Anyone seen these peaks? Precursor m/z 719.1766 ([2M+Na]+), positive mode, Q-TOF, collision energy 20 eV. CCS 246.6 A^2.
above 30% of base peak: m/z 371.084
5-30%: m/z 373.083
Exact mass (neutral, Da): 348.0944
Molecular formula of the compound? C17H17FN2O3S
rdbe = 10
